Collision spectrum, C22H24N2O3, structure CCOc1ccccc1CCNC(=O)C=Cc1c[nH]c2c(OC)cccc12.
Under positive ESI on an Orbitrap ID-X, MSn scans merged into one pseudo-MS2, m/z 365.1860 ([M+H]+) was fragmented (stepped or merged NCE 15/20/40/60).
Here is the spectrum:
76.0307 3
78.0464 4
102.0464 29
115.0543 5
128.0495 7
129.0573 22
130.0414 13
145.0649 25
157.0523 21
172.0759 4
185.0473 68
200.0708 100
